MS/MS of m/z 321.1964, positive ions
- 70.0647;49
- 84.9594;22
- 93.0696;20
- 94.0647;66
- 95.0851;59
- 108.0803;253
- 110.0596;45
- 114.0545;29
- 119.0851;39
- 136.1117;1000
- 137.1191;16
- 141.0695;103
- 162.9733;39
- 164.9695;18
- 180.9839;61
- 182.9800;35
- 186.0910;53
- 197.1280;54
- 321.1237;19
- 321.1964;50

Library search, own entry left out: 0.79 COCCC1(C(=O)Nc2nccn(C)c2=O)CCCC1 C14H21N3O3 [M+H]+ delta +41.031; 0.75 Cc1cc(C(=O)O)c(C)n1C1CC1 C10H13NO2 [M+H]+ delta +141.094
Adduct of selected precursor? [M+H]+
Neutral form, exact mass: 320.1889
What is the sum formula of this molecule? C21H24N2O
What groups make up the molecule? amide; benzene ring
SMILES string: C(=O)(Cc1cccc2ccccc12)NN=C(C)C1CC2CCC1C2
Instrument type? Orbitrap ID-X
Energy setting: 30% (normalized)
